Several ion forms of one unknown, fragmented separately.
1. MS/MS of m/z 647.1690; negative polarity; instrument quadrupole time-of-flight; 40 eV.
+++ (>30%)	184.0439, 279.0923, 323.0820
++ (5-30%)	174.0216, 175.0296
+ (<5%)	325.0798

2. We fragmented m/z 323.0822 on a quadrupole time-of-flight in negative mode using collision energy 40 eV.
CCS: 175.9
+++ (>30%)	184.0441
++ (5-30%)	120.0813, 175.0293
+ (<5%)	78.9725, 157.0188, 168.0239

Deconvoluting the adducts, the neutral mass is 324.0881 from 647.1690 as [2M-H]-, 324.0895 from 323.0822 as [M-H]-.
Question: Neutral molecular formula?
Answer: C13H16N4O4S
Question: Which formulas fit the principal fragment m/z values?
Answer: from the [2M-H]- precursor, 323.0820 C13H15N4O4S-, 279.0923 C12H15N4O2S-, 184.0439 C8H10NO2S-, 175.0296 C4H7N4O2S-
Question: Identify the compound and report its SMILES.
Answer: c1(C)c(S(=O)(=O)NCc2cnn(C)n2)ccc(C)c1C(=O)O
